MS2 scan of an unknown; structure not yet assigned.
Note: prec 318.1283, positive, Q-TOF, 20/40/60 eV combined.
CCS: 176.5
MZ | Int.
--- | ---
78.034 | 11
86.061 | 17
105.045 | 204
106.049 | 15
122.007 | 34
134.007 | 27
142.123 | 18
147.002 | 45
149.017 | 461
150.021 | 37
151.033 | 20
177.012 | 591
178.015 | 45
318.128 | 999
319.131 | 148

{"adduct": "[M+H]+", "neutral_mass": "317.1198", "precursor_ion": "C16H20N3O2S+", "fragments": "177.012 C8H5N2OS+, 149.017 C7H5N2S+, 147.002 C7H3N2S+", "formula": "C16H19N3O2S", "rdbe": "9", "groups": "amide, aniline nitrogen, pyridine, morpholine, thiophene", "smiles": "Nc1c(C(=O)N2CCOCC2CC2CC2)sc2ncccc12", "name": "2-[3-(cyclopropylmethyl)morpholine-4-carbonyl]thieno[2,3-b]pyridin-3-amine"}
